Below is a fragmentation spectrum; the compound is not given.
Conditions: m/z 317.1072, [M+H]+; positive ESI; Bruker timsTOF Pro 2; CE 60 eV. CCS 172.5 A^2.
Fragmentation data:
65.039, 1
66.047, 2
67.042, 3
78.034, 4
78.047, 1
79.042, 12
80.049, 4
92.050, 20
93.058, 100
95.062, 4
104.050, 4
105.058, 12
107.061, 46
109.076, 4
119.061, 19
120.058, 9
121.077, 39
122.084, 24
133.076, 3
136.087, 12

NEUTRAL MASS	316.0994
FORMULA	C15H16N4O2S
GROUPS	aniline nitrogen; nitrile; sulfonamide; benzene ring; pyridine
SMILES	CN(C)c1ncccc1N(C)S(=O)(=O)c1ccc(C#N)cc1
